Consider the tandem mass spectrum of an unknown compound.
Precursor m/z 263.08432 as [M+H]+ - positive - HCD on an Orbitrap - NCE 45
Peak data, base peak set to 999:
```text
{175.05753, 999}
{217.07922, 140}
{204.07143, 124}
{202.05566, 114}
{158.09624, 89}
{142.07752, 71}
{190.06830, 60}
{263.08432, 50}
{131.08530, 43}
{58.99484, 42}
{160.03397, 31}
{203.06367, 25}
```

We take [M+H]+, so the intact neutral weighs 263.08432 - 1.0073 = 262.0770 Da.
Formula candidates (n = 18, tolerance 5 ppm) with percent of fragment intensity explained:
C12H16ClFO3 -0.6 ppm, 22%
C13H14N2O2S -2.1 ppm, 100%
C7H13F3N2O5 -2.3 ppm, 86%
C6H17ClFN4O2P +3.3 ppm, 18%
Going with C13H14N2O2S here - most fragments fit it, -2.1 ppm off, RDBE 8.
So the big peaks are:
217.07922 C12H13N2S+, loss of formic acid (or H2O + CO) (CH2O2)
204.07143 C11H12N2S+, loss of C2H3O2
202.05566 C11H10N2S+, loss of C2H5O2
190.06830 C11H12NS+, loss of C2H3NO2
Interpreted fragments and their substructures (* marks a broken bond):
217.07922 *Cc1sc(N)nc1-c1ccc(C)c(C)c1
204.07143 *c1sc(N)nc1-c1ccc(C)c(C)c1
202.05566 *c1sc(N)nc1-c1ccc(C)c(C)c1
190.06830 *c1nc(-c2ccc(C)c(C)c2)c(*)s1
Formula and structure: C13H14N2O2S; C(=O)(O)Cc1sc(N)nc1-c1ccc(C)c(C)c1
